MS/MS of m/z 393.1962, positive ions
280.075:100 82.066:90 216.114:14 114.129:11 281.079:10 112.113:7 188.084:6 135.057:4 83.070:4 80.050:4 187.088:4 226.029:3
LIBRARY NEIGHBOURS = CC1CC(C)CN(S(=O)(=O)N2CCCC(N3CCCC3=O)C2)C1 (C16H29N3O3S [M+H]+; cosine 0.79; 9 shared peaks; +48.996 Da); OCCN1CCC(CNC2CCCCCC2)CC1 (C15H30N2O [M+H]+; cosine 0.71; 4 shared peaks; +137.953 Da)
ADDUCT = [M+H]+
NEUTRAL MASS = 392.1882
FORMULA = C19H28N4O3S
SMILES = CC1CC(C)CN(S(=O)(=O)N2CCC(n3c(=O)[nH]c4ccccc43)CC2)C1
INSTRUMENT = Bruker timsTOF Pro 2
COLLISION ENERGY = 40 eV
CCS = 191.0
